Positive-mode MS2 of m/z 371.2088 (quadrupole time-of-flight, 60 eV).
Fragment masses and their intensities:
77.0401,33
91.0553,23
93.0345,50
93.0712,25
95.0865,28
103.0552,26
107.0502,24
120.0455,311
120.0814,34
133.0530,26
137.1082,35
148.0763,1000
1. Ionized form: [M+H]+
2. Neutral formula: C20H26N4O3
3. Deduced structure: Cc1nc(C2(NC(=O)CN3CCOc4ccccc43)CCCCCC2)no1
